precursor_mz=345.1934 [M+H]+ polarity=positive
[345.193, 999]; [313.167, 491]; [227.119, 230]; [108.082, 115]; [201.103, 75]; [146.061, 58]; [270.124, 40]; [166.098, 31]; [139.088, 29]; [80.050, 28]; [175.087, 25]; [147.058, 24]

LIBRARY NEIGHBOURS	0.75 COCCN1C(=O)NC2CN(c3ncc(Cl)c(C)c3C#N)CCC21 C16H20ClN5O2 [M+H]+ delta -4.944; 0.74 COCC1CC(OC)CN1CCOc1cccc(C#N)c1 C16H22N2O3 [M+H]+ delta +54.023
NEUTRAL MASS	344.1848
CANDIDATE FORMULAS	C16H29N2O4P (-1.1 ppm), C18H24N4O3 (+3.7 ppm), C14H29FO8 (+4.3 ppm), C18H32O2S2 (+5.1 ppm); 41 CHNOPSFCl formulas within 10 ppm
FORMULA	C18H24N4O3
GROUPS	methoxy, tertiary amine, nitrile, urea, benzene ring, piperidine
SMILES	COCCN1C(=O)NC2CN(CCOc3ccccc3C#N)CCC21
INSTRUMENT	Bruker timsTOF Pro 2
COLLISION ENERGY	stepped 20/40/60 eV
